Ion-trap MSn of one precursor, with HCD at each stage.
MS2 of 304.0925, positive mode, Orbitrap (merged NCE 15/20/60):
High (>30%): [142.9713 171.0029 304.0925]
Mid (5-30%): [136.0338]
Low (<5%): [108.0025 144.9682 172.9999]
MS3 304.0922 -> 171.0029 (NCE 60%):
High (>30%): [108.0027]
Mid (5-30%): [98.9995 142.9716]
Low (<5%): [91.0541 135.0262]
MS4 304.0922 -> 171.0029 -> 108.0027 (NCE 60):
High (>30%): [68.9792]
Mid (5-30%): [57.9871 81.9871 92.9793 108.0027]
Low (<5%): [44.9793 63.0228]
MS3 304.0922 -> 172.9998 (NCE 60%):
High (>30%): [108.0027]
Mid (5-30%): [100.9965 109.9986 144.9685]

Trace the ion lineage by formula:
C17H19ClNS+ -(C9H11N)-> C8H8ClS+ -(C2H4Cl)-> C6H4S+
1. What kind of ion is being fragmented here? [M+H]+
2. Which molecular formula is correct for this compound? C17H18ClNS
3. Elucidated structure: Clc1ccc(SCCN2CCc3ccccc3C2)cc1
